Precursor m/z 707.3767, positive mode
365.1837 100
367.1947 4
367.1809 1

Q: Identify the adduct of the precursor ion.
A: [2M+Na]+
Q: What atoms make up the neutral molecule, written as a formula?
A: C20H26N2O3
Q: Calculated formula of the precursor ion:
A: C40H52N4NaO6+
Q: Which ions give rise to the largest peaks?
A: 365.1837 C20H26N2NaO3+
Q: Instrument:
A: Bruker timsTOF Pro 2
Q: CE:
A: 20 eV
Q: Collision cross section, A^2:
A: 270.4
